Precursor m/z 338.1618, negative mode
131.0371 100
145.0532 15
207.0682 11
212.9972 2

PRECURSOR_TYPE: [M-H]-. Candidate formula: C18H21N5O2. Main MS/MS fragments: 145.0532 C7H5N4-. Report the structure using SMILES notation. COc1ccc2[nH]c(C(=O)N3CCC(c4nncn4C)CC3)cc2c1. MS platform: Bruker timsTOF Pro 2. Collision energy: 60 eV. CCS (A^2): 207.3.
